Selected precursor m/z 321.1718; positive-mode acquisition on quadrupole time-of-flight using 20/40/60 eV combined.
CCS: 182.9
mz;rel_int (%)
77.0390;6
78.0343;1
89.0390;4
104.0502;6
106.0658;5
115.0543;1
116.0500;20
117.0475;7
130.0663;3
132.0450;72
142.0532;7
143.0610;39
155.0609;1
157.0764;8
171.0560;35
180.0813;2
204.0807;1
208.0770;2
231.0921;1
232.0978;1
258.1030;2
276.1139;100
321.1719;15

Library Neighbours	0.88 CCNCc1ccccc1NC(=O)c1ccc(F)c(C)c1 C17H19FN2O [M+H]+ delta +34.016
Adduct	[M+H]+
Formula	C19H20N4O
Precursor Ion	C19H21N4O+
Fragments	276.1139 C17H14N3O+, 171.0560 C10H7N2O+, 143.0610 C9H7N2+, 132.0450 C8H6NO+, 116.0500 C8H6N+
Neutral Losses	C2H7N (dimethylamine or ethylamine) to 276.1139
Rdbe	12
Groups	amide, secondary amine, benzene ring, pyrazole
Smiles	CCNCc1ccccc1NC(=O)c1cccc(-n2cccn2)c1
